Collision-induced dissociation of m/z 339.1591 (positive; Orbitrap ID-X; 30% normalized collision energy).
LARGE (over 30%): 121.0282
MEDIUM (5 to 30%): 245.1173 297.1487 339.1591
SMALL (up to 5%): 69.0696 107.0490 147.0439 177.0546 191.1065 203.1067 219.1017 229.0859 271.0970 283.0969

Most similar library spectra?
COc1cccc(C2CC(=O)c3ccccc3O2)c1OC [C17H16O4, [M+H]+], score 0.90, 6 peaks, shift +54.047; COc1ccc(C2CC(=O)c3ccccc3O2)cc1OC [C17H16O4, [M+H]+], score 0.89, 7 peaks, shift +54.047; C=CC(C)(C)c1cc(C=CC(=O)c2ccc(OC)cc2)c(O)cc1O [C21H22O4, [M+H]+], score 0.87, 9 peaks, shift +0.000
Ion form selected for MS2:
[M+H]+
Neutral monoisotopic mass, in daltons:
338.1518
Candidate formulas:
C21H22O4 (0.0 ppm), C12H24FN4O4P (-0.3 ppm), C19H24F2OS (+0.7 ppm), C18H23FO5 (-3.3 ppm), C14H19FN6O3 (+4.6 ppm); 26 CHNOPSFCl formulas within 5 ppm
Which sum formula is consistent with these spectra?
C21H22O4
Major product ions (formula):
297.1487 C19H21O3+, 271.0970 C16H15O4+, 245.1173 C15H17O3+, 229.0859 C14H13O3+, 121.0282 C7H5O2+
Which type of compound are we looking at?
Linear 1,3-diarylpropanoids
Substance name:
Licochalcone E
Can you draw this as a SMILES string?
C=C(C)C(C)c1cc(C=CC(=O)c2ccc(O)cc2)c(OC)cc1O
